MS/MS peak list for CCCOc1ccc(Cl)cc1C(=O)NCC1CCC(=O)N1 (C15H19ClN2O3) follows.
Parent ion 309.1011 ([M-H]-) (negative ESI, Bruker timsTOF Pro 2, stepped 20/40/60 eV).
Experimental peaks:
mz,intensity,formula
111.0007,121,C6H4Cl-
126.9961,824,C6H4ClO-
139.0515,202,C6H7N2O2-
267.0549,999,C12H12ClN2O3-
309.1019,365,C15H18ClN2O3-
